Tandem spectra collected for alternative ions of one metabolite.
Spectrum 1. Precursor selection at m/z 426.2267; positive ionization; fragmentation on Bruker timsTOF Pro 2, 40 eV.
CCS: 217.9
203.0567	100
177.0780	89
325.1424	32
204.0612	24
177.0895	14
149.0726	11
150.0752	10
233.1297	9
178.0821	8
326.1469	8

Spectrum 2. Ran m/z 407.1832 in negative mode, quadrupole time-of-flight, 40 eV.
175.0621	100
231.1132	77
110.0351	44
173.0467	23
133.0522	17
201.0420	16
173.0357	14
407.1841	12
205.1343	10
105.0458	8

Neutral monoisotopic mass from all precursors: 408.1929 from 426.2267 as [M+NH4]+, 408.1905 from 407.1832 as [M-H]-.
- Which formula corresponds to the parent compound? C21H24N6O3
- Key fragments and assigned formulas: from the [M-H]- precursor, 231.1132 C13H15N2O2-; 201.0420 C9H5N4O2-; 175.0621 C8H7N4O-; 173.0467 C8H5N4O-; 133.0522 C6H5N4-
- Structure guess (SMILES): Cc1ccc(NC(=O)C(C)(C)C)cc1NC(=O)c1cnn(-c2ccc(=O)[nH]n2)c1C
